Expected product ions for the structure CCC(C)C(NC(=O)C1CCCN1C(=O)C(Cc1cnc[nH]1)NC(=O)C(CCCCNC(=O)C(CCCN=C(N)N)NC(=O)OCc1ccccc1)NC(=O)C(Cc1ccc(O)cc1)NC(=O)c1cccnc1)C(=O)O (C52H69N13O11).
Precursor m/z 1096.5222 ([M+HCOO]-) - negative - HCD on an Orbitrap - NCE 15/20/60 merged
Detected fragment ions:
++ 5–30 %: 67.0297 [C3H3N2-], 93.0454 [C5H5N2-], 99.0196, 110.0720, 119.0499 [C8H7O-], 121.0403 [C6H5N2O-], 130.0870 [C6H12NO2-], 138.0670, 139.0510, 153.0665, 161.0352, 162.0557, 178.0618, 198.0990, 206.1292, 942.4564 [C45H60N13O10-]
+++ > 30 %: 156.0775, 183.1497 [C10H19N2O-], 227.1394 [C11H19N2O3-], 1050.5139 [C52H68N13O11-]
